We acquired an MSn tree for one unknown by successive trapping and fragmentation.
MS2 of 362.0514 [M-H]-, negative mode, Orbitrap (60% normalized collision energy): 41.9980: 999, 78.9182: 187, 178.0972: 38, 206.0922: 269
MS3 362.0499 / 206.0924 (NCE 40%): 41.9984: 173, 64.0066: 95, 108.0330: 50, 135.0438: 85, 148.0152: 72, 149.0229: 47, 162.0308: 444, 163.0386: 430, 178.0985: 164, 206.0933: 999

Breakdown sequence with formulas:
C16H17BrN3O2-, minus C6H5Br gives C10H12N3O2-
- Anyone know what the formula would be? C16H18BrN3O2
- Molecular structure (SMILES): CC(C)CN1CC2=C(C1=O)C(c1ccc(Br)cc1)NC(=O)N2
